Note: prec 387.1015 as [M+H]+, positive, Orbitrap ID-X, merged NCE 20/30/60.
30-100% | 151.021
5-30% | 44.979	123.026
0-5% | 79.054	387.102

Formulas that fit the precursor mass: C14H21F3N2O3S2 (-0.9 ppm), C19H18N2O5S (+1.5 ppm), C9H16F6N6O2S (-4.5 ppm); 87 CHNOPSFCl formulas within 5 ppm. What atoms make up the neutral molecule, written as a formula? C19H18N2O5S. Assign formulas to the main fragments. 151.021 C8H7OS+, 123.026 C7H7S+, 44.979 CHS+. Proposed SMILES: CSc1ccccc1C(=O)NCC1CN(c2ccc3c(c2)OCO3)C(=O)O1.
